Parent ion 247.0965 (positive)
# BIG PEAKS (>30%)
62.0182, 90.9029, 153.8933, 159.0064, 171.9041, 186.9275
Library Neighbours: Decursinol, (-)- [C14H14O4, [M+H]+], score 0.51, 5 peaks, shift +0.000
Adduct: [M+H-H2O]+
Neutral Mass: 264.0998
Candidate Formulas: C14H16O5 (+0.1 ppm), C7H16N6O3S (-2.5 ppm), C9H17ClN4O3 (+3.3 ppm); 11 CHNOPSFCl formulas within 5 ppm
Formula: C14H16O5
Instrument: Orbitrap ID-X
Collision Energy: NCE 60
